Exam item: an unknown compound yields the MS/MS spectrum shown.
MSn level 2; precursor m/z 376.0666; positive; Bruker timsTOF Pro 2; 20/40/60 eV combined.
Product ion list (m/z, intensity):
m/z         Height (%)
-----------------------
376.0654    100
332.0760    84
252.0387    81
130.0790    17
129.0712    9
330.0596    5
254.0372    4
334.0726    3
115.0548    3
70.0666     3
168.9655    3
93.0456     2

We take [M+H]+, so the intact neutral weighs 376.0666 - 1.0073 = 375.0593 Da.
Elemental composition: C17H18BrN3O2, +2.9 ppm, RDBE 10.
My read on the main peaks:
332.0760 C16H19BrN3+, loss of carbon dioxide (CO2)
330.0596 C16H17BrN3+, loss of formic acid (or H2O + CO) (CH2O2)
252.0387 C12H15BrN+, loss of C5H4N2O2
130.0790 C10H10+, loss of C7H9BrN3O2
129.0712 C10H9+, loss of C7H10BrN3O2
Interpreted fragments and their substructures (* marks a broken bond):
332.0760 *c1cnc(CN2CCC(c3ccccc3Br)CC2)cn1
330.0596 *c1cnc(CN2CCC(c3ccccc3Br)CC2)cn1
252.0387 *CN1CCC(c2ccccc2Br)CC1
So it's O=C(O)c1cnc(CN2CCC(c3ccccc3Br)CC2)cn1, which fits C17H18BrN3O2.
